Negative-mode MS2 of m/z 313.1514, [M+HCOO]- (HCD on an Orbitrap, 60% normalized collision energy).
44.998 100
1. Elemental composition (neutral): C12H20N4O3
2. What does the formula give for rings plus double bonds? 5
3. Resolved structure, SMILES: Cn1cnn(CC(=O)NCC2(O)CCCCC2)c1=O
